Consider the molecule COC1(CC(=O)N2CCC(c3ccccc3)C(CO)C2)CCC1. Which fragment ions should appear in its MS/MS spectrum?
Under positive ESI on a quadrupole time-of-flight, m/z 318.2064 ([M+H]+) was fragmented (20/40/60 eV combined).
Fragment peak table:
strong (>30%): 91.0545 129.0703 286.1805
medium (5-30%): 131.0856 157.1014 218.1180 318.2067
CCS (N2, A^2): 177.2
